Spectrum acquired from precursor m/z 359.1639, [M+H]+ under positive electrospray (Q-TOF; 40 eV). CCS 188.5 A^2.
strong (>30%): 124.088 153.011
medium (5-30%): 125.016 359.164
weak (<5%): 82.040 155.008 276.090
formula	C19H23ClN4O
smiles	Cc1cc(Cl)ccc1C(=O)N1CCCCC1c1nnc2n1CCCC2
